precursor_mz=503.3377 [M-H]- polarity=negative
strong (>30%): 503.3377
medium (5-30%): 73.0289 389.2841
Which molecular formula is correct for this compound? C30H48O6. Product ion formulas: 389.2841 C28H37O-; 73.0289 C3H5O2-. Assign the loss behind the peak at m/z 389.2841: C2H10O5. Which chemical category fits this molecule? Prenol lipids / Triterpenoids. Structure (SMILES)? CC1(C)CCC2(C(=O)O)CCC3(C)C(=CCC4C5(C)CC(O)C(O)C(C)(CO)C5C(O)CC43C)C2C1. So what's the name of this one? Terminolic acid. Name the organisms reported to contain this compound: Centella asiatica, Siphoneugena densiflora, Terminalia macroptera and others. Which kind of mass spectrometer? Orbitrap ID-X. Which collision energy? NCE 60.
